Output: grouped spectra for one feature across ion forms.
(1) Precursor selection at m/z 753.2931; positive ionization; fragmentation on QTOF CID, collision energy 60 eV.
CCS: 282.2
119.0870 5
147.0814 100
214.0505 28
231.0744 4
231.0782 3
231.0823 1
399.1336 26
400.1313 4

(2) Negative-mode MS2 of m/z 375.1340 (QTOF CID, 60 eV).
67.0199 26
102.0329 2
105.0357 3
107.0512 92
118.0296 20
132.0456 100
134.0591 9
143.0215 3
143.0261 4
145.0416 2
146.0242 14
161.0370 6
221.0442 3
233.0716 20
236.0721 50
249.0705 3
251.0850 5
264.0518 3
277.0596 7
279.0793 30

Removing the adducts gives 376.1429 from 753.2931 as [2M+H]+, 376.1413 from 375.1340 as [M-H]-.
Molecular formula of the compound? C22H20N2O4. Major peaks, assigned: from the [M-H]- precursor, 236.0721 C15H10NO2-; 233.0716 C15H9N2O-; 132.0456 C8H6NO-; 107.0512 C7H7O-; 67.0199 C4H3O-. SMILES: O1CCC(NC(=O)c2cccc(NC(=O)c3ccco3)c2)c2cccc(C)c21.
